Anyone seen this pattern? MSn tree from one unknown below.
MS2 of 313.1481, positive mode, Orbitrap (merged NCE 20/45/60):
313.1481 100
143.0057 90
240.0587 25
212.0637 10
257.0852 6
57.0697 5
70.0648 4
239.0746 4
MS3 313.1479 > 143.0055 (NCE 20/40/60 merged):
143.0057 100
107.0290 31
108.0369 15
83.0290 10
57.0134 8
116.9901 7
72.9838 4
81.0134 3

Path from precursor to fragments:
C16H23ClFN2O+ -(C9H18N2O)-> C7H5ClF+
1. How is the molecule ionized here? [M+H]+
2. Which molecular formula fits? C16H22ClFN2O
3. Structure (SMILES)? CC(C)(C)NC(=O)C1CCN(Cc2c(F)cccc2Cl)C1
